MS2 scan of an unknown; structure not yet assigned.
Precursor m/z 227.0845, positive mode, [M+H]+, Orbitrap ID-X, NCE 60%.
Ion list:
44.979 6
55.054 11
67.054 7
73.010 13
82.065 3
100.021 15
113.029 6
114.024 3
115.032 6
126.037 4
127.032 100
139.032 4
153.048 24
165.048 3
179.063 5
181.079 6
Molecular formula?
C10H14N2O2S
Which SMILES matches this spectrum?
Cc1csc(N2CCC(C(=O)O)CC2)n1
Chemical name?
1-(4-methyl-1,3-thiazol-2-yl)piperidine-4-carboxylic acid
